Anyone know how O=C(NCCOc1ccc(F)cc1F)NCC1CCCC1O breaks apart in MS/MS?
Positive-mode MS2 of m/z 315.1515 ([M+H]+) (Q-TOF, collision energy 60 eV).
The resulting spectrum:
below 5%: 83.0306, 113.0206
5-30%: 77.0397, 87.0560, 98.0976, 101.0207, 109.0459, 114.0286, 127.0355, 129.0150
above 30% of base peak: 79.0552, 81.0708
